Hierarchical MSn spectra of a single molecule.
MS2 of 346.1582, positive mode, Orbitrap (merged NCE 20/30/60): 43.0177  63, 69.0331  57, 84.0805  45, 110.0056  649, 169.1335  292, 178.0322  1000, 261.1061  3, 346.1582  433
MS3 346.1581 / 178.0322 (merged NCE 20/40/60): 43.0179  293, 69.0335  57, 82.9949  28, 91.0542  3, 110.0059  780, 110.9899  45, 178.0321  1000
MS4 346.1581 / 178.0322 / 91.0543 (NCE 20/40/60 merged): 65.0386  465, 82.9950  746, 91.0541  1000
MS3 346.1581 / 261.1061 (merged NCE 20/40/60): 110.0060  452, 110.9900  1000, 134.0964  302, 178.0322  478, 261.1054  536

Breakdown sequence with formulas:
C18H24N3O2S+, minus C9H16N2O gives C9H8NOS+, minus C2HNOS gives C7H7+
C18H24N3O2S+, minus C4H7NO gives C14H17N2OS+
- Ionized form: [M+H]+
- Which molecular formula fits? C18H23N3O2S
- Structure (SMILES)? o1c(-c2ccsc2)nc(CN2CCC(N3CCCC3=O)CC2)c1C
